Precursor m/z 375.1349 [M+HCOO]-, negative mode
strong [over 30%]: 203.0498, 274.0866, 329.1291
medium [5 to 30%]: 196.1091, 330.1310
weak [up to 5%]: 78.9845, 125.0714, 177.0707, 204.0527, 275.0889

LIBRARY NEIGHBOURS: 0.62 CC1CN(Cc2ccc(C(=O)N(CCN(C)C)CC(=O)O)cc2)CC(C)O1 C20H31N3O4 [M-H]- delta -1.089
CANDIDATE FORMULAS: C13H22N4O4S (+1.6 ppm), C12H27ClN2O4S (-4.0 ppm), C15H20F2N2O4 (-7.3 ppm), C17H24ClFO3 (-9.4 ppm); 58 CHNOPSFCl formulas within 10 ppm
FORMULA: C13H22N4O4S
FRAGMENTS: 329.1291 C13H21N4O4S-; 274.0866 C10H16N3O4S-; 203.0498 C7H11N2O3S-; 196.1091 C9H14N3O2-
SMILES: CCc1noc(C)c1NC(=O)NC1CCCN(S(C)(=O)=O)C1
INSTRUMENT: Bruker timsTOF Pro 2
COLLISION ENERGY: 20 eV
CCS: 196.5
